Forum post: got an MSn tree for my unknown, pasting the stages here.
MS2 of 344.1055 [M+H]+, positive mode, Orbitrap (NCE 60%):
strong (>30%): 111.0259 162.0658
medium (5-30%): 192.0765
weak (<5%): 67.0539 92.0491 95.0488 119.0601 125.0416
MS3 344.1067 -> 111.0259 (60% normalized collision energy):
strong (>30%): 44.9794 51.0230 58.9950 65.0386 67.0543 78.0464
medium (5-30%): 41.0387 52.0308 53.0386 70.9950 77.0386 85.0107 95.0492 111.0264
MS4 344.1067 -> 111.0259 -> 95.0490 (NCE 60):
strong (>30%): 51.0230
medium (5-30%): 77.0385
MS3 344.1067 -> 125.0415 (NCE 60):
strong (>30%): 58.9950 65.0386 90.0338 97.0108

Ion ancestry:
C17H18N3O3S+ -(C11H11N3O3)-> C6H7S+
C17H18N3O3S+ -(C10H9N3O3)-> C7H9S+
Formula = C17H17N3O3S
Smiles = Cc1ccc(CCc2nc(-c3cc4c([nH]c3=O)CCOC4)no2)s1
